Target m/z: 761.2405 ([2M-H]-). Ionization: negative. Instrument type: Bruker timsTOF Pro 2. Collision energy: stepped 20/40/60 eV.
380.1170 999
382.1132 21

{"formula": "C21H20ClN3O2"}
